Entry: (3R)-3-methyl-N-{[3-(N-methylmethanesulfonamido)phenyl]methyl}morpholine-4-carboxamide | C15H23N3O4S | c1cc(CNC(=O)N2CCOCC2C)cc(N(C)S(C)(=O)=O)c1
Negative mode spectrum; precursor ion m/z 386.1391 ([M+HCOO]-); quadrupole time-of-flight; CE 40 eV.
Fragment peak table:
S, > 30 %: 78.986 [CH3O2S-], 159.057 [C9H7N2O-], 161.072 [C9H9N2O-], 211.055 [C9H11N2O2S-], 262.156 [C14H20N3O2-]
M, 5–30 %: 63.962 [O2S-], 76.970 [CHO2S-], 132.045 [C8H6NO-], 133.075, 147.093 [C9H11N2-], 160.040, 212.073, 239.048, 239.053
W, ≤ 5 %: 121.055, 131.061 [C8H7N2-], 146.048, 184.049, 340.138
Ion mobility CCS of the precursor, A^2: 187.2
